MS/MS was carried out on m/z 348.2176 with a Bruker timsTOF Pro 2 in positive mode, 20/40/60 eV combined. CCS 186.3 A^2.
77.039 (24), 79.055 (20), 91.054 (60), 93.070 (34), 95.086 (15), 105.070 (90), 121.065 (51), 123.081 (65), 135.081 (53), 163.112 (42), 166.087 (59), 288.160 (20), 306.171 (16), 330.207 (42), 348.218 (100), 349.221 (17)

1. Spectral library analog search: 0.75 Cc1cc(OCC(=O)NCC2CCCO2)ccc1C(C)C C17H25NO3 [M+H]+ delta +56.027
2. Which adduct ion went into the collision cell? [M+H]+
3. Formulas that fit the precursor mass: C20H29NO4 (+1.9 ppm), C10H28ClF2N9 (-6.1 ppm), C11H28F3N7S (+7.0 ppm), C16H25N7O2 (+9.6 ppm); 22 CHNOPSFCl formulas within 10 ppm
4. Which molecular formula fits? C20H29NO4
5. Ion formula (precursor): C20H30NO4+
6. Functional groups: amide, alcohol, benzene ring
7. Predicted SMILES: c1c(C)ccc(C(C)C)c1OCC(=O)NC1CC(O)C12CCOCC2
